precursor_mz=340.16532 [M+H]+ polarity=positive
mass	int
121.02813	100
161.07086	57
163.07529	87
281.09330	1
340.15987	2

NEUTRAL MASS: 339.1583
CANDIDATE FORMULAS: C17H23F2N3S (-0.1 ppm), C19H21N3O3 (-0.7 ppm), C12H21N9OS (-2.8 ppm), C14H21F4N3O2 (+3.1 ppm), C14H30ClN3S2 (+3.2 ppm); 21 CHNOPSFCl formulas within 5 ppm
FORMULA: C19H21N3O3
PRECURSOR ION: C19H22N3O3+
SMILES: CC(C)Oc1ccc(C(=O)NCc2cc(-c3ccco3)n(C)n2)cc1
INSTRUMENT: Orbitrap ID-X
COLLISION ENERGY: NCE 30%
